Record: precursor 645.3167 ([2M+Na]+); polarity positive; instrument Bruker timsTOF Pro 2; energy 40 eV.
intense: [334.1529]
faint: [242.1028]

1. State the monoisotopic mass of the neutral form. 311.1634
2. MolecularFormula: C18H21N3O2
3. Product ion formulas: 334.1529 C18H21N3NaO2+
